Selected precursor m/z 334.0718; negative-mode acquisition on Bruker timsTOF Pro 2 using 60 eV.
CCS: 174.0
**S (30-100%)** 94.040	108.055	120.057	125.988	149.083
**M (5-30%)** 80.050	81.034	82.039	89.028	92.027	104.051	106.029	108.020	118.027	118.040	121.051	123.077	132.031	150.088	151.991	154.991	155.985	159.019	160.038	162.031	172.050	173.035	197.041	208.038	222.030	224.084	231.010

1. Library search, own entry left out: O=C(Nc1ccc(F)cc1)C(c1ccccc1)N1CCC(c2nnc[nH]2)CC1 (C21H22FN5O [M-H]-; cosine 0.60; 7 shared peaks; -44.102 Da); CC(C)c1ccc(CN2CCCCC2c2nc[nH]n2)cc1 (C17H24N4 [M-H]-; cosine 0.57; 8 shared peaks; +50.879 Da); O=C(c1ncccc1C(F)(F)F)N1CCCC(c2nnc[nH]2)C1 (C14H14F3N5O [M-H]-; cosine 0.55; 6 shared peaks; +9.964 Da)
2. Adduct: [M-H]-
3. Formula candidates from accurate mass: C17H15F2NO2S (-0.2 ppm), C19H13NO5 (-0.9 ppm), C14H14ClN5O3 (+1.7 ppm), C12H16ClF2N5S (+2.3 ppm), C20H17NS2 (-3.5 ppm); 87 CHNOPSFCl formulas within 10 ppm
4. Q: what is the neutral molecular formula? C14H14ClN5O3
5. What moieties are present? amide; nitro; benzene ring; piperidine; aryl chloride
6. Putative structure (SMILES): C1CCC(c2nnc[nH]2)CN1C(=O)c1ccc([N+](=O)[O-])c(Cl)c1
7. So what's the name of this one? 1-(3-chloro-4-nitrobenzoyl)-3-(4H-1,2,4-triazol-3-yl)piperidine
